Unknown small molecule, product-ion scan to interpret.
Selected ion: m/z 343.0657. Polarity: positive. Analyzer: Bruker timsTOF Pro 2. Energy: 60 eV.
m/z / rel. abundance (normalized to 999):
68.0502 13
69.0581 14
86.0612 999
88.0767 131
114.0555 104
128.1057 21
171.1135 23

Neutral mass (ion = [M+H]+): 343.0657 - 1.0073 = 342.0584 Da.
Allowing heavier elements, C14H19BrN2O3 fits at +1.5 ppm (RDBE 6).
Diagnostic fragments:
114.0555 C5H8NO2+, loss of C9H12BrNO
88.0767 C4H10NO+, loss of C10H10BrNO2
86.0612 C4H8NO+, loss of C10H12BrNO2
It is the C14H19BrN2O3 compound drawn as CC(CNC(=O)N1CCCCO1)Oc1ccccc1Br.
